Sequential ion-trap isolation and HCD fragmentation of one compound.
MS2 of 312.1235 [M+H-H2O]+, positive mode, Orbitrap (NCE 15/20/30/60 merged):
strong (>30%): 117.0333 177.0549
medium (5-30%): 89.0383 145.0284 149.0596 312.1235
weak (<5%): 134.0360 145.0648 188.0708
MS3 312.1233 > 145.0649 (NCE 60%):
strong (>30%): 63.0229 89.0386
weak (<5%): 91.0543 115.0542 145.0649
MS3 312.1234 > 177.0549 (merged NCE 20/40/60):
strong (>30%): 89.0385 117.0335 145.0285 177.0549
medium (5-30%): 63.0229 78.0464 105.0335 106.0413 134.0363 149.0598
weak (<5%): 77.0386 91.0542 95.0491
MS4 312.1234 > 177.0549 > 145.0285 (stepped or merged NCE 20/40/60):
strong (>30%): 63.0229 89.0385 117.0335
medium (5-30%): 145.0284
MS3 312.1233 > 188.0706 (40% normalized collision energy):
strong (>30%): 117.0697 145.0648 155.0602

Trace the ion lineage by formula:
C18H18NO4+ -(C8H9NO3)-> C10H9O+
C18H18NO4+ -(C8H9NO)-> C10H9O3+ -(CH4O)-> C9H5O2+
C18H18NO4+ -(C7H8O2)-> C11H10NO2+
1. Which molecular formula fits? C18H19NO5
2. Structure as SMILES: COc1cc(C=CC(=O)NCC(O)c2ccc(O)cc2)ccc1O
3. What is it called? N-trans-Feruloyloctopamine
4. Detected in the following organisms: Solanum melongena, Caroxylon tetrandrum, Solanum tuberosum, Antidesma pentandrum and others
